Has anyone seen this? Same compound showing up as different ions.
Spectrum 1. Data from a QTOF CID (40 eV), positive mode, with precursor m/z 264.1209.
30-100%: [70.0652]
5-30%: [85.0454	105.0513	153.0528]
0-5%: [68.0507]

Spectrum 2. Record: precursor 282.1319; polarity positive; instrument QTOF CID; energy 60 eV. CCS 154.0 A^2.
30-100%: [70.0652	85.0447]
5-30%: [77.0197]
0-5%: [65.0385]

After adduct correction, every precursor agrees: 281.1242 from 264.1209 as [M+H-H2O]+, 281.1246 from 282.1319 as [M+H]+.
Formula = C12H18F3NO3
Fragments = from the [M+H-H2O]+ precursor, 153.0528 C6H8F3O+; 105.0513 C5H7F2+; 85.0454 C5H6F+; 70.0652 C4H8N+
Smiles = CC(C)(CC(=O)N1CCCC1CC(=O)O)C(F)(F)F
